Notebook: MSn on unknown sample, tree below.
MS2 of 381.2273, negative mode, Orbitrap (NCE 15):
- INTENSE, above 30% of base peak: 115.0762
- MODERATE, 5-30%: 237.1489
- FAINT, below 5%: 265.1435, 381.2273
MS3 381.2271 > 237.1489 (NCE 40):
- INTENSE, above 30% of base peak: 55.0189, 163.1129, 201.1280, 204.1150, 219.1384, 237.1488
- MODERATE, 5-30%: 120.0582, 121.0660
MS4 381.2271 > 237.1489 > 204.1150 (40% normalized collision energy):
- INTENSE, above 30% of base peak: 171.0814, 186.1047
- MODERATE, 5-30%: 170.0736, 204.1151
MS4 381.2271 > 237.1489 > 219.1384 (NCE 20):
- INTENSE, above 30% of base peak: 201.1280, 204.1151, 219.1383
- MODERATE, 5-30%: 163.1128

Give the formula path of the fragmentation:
C21H33O6- -(C7H12O3)-> C14H21O3- -(CH5O)-> C13H16O2-
C21H33O6- -(C7H12O3)-> C14H21O3- -(H2O)-> C14H19O2-
1. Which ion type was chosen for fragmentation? [M-H]-
2. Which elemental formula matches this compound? C21H34O6
3. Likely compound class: Naphthofurans
4. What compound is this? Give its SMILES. C1OC(O)C2(O)C1=CC(OC(=O)CCCCC)C1C(C)(C)CCC(O)C12C
5. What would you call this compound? (1,9,9b-trihydroxy-6,6,9a-trimethyl-3,5,5a,7,8,9-hexahydro-1H-benzo[e][2]benzofuran-5-yl) hexanoate
